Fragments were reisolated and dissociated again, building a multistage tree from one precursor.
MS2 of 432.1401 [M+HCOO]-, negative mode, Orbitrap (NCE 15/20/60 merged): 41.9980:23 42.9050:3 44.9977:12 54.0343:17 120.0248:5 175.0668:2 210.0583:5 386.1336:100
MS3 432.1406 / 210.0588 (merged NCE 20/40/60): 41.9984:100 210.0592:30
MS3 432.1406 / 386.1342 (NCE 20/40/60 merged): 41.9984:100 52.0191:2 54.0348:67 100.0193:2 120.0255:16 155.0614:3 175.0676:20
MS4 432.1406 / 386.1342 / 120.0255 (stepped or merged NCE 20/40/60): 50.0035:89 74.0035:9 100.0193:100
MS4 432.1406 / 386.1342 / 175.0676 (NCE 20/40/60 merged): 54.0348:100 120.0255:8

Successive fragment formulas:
C21H23FN3O4S-, minus C11H11FN2O2 gives C10H12NO2S-
C21H23FN3O4S-, minus CH2O2 gives C20H21FN3O2S-, minus C10H13NO2S gives C10H8FN2-
formula	C20H22FN3O2S
smiles	Cn1nc(-c2ccc(F)cc2)cc1C(=O)NCCC(CCO)c1cccs1
